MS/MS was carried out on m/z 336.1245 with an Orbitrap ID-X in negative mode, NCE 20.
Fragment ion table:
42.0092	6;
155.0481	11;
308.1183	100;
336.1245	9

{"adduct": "[M-H]-", "formula": "C21H15N5", "rdbe": "17", "name": "3-(1-[1,1'-biphenyl]-4-yl-1H-tetraazol-5-yl)-1H-indole", "smiles": "c1ccc(-c2ccc(-n3nnnc3-c3c[nH]c4ccccc34)cc2)cc1"}
